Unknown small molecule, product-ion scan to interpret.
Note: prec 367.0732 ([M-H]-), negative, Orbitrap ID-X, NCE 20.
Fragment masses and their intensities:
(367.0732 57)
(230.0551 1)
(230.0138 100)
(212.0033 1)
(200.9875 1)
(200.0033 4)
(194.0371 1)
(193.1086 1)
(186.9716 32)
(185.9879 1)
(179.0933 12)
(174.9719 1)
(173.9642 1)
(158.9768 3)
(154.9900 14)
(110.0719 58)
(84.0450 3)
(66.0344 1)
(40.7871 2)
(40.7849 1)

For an [M-H]- ion, the uncharged species has mass 367.0732 + 1.0073 = 368.0805 Da.
Elemental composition C16H18Cl2N4O2 (-0.6 ppm, RDBE 9), picked from 81 formulas within 5 ppm.
Candidate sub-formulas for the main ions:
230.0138 C10H10Cl2NO-, loss of C6H7N3O
200.0033 C9H8Cl2N-, loss of C7H9N3O2
186.9716 C8H5Cl2O-, loss of C8H12N4O
179.0933 C8H11N4O-, loss of C8H6Cl2O
110.0719 C5H8N3-, loss of C11H9Cl2NO2
Observed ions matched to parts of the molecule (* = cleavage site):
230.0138 *N1CCOC(c2ccc(Cl)c(Cl)c2)C1
110.0719 *Nc1cc(C)nn1C
Everything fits 2-(3,4-dichlorophenyl)-N-(1,3-dimethyl-1H-pyrazol-5-yl)morpholine-4-carboxamide, C16H18Cl2N4O2, SMILES Cc1cc(NC(=O)N2CCOC(c3ccc(Cl)c(Cl)c3)C2)n(C)n1.
Stereochemical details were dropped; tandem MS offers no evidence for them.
